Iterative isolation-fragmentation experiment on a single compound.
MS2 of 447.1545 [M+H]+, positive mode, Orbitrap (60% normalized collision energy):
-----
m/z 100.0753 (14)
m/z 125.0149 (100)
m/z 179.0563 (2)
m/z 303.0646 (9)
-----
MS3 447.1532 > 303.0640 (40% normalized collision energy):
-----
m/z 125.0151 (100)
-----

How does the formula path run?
C20H24ClN6O4+ -(C6H12N2O2)-> C14H12ClN4O2+
1. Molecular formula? C20H23ClN6O4
2. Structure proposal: Cn1c(=O)n(Cc2ccc(Cl)cc2)c(=O)c2c1nc(CN1CCOCC1)n2CC(N)=O
